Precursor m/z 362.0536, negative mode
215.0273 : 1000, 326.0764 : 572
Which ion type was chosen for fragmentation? [M+Cl]-
Formula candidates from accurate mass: C17H14FN3OS (+0.1 ppm), C12H9N9O3 (+4.2 ppm), C6H17ClF3N7OS (-4.3 ppm), C19H15ClFNO (+4.8 ppm), C15H19FNO2PS (-4.9 ppm); 34 CHNOPSFCl formulas within 5 ppm
What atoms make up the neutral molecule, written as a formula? C17H14FN3OS
Does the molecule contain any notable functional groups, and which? urea; benzene ring; pyridine; thiophene; aryl fluoride
Best-matching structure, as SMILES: O=C(NCc1cccnc1-c1cccs1)Nc1ccccc1F
MS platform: Orbitrap ID-X
Which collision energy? NCE 20%
